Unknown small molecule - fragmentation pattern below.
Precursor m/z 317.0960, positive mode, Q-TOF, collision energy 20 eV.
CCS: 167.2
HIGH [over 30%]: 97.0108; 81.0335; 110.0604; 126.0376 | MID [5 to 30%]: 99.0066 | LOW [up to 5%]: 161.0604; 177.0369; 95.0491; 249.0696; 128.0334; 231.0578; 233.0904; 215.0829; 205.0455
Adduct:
[M+H]+
Formula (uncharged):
C16H16N2O3S
Please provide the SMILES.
O=C(NCc1ccco1)N(Cc1ccco1)Cc1cccs1
